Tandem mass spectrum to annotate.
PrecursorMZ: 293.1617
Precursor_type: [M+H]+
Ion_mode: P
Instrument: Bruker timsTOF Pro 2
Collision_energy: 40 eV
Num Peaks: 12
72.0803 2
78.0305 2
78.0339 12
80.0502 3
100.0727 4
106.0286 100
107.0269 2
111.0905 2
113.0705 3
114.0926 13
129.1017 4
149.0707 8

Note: [M+H]+ assumed; M = 293.1617 - 1.0073 = 292.1544 Da.
Neutral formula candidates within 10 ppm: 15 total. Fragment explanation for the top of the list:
C14H20N4O3 +3.0 ppm, 90%
C12H17FN8 -5.5 ppm, 17%
C8H21N8O2P +6.6 ppm, 20%
C14H23ClF2N2 +9.0 ppm, 69%
C9H18F2N8O -9.4 ppm, 19%
Result: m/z 149.0707 explained (C8H9N2O+, C14H20N4O3); not explained (C14H23ClF2N2).
best_formula=C14H20N4O3 ppm_error=+3.0 rdbe=7
The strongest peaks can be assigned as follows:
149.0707 C8H9N2O+, loss of C6H12N2O2
129.1017 C6H13N2O+, loss of C8H8N2O2
114.0926 C6H12NO+, loss of C8H9N3O2
106.0286 C6H4NO+, loss of C8H17N3O2
78.0339 C5H4N+, loss of C9H17N3O3
Identified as 2-{[(5-cyanofuran-2-yl)methyl][(4-methylmorpholin-2-yl)methyl]amino}acetamide (C14H20N4O3); SMILES: CN1CCOC(CN(CC(N)=O)Cc2ccc(C#N)o2)C1
